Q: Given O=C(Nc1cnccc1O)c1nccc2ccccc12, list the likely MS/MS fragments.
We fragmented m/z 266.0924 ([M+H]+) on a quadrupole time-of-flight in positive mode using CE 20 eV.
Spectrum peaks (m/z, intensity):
128.050 584 C9H6N+
130.066 64 C9H8N+
156.044 158 C10H6NO+
222.103 999 C14H12N3+
248.082 682 C15H10N3O+
266.093 720 C15H12N3O2+
Collision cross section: 159.2
